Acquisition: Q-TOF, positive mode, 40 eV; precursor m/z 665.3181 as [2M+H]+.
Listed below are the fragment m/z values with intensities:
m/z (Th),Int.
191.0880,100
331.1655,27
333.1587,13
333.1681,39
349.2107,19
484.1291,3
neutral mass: 332.1558
precursor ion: C36H49N4O4S2+
fragments: 191.0880 C12H15S+
formula: C18H24N2O2S
rdbe: 8
groups: amide; lactam; thioether; benzene ring
smiles: Cc1ccc(SC2(C(=O)NC3CCC(=O)NC3)CCCC2)cc1
